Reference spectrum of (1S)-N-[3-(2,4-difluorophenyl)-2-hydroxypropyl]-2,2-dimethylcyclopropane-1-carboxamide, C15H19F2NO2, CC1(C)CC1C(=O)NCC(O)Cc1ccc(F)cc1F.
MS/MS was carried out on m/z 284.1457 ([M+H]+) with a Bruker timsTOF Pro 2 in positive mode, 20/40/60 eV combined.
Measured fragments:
79.0548 2
97.0654 100 C6H9O+
127.0359 44 C7H5F2+
133.0453 5 C9H6F+
153.0512 8 C9H7F2+
170.0780 25 C9H10F2N+
188.0884 28 C9H12F2NO+
266.1360 10 C15H18F2NO+
267.1200 5 C15H17F2O2+
284.1461 9 C15H20F2NO2+
CCS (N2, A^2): 163.3
